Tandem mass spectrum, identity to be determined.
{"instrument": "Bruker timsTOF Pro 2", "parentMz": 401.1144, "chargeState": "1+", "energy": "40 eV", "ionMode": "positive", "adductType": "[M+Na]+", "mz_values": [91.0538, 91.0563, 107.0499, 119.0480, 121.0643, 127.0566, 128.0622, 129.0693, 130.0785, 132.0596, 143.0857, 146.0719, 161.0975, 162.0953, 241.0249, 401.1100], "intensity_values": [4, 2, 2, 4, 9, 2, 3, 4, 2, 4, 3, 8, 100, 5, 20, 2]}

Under [M+Na]+, neutral M equals 401.1144 - 22.9892 = 378.1252 Da.
Taking C18H22N2O5S from the 132 candidates at 10 ppm (+0.6 ppm error, RDBE 9).
Key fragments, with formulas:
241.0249 C7H10N2NaO4S+, loss of C11H12O
161.0975 C11H13O+, loss of C7H9N2NaO4S
146.0719 C10H10O+, loss of C8H12N2NaO4S
129.0693 C10H9+, loss of C8H13N2NaO5S
121.0643 C8H9O+, loss of C10H13N2NaO4S
119.0480 C8H7O+, loss of C10H15N2NaO4S
91.0538 C7H7+, loss of C11H15N2NaO5S; benzyl/tropylium
In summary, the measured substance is COc1ccc(C(NC(=O)c2ccc(CNS(C)(=O)=O)o2)C2CC2)cc1, of composition C18H22N2O5S.
